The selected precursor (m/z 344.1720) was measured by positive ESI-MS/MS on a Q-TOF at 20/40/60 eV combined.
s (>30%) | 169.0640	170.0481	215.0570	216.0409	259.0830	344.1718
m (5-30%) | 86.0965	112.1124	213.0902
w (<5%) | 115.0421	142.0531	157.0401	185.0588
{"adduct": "[M+H]+", "neutral_mass": "343.1644", "candidate_formulas": "C17H21N5O3 (+0.8 ppm), C12H22ClN9O (+3.3 ppm), C11H23F2N5O5 (-5.8 ppm); 42 CHNOPSFCl formulas within 10 ppm", "formula": "C17H21N5O3", "groups": "amide; tertiary amine; nitro; benzene ring; piperidine; pyrazole", "smiles": "O=C(NCCN1CCCCC1)c1ccn(-c2ccc([N+](=O)[O-])cc2)n1"}
